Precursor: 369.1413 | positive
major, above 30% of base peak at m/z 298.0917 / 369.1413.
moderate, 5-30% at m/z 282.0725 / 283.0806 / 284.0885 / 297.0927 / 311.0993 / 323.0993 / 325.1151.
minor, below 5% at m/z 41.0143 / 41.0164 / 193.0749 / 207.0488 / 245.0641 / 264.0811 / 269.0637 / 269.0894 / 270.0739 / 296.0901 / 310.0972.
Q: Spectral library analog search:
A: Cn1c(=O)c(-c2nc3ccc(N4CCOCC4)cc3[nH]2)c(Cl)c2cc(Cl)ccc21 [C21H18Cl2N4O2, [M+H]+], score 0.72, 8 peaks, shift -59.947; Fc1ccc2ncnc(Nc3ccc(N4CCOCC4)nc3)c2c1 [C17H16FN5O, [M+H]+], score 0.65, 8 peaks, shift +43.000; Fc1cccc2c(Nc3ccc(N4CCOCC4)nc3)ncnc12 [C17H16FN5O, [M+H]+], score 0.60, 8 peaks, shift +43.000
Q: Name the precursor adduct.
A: [M+H]+
Q: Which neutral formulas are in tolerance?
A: C21H18F2N2O2 (+1.1 ppm), C24H20N2S (-1.9 ppm), C19H23F2O3P (-3.4 ppm); 52 CHNOPSFCl formulas within 5 ppm
Q: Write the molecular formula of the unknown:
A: C21H18F2N2O2
Q: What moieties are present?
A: phenol, aniline nitrogen, benzene ring, pyridine, morpholine, aryl fluoride
Q: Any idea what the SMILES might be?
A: Oc1c(F)cc(-c2cnccc2-c2ccc(N3CCOCC3)cc2)cc1F
Q: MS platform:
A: Orbitrap ID-X
Q: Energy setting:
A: NCE 60%
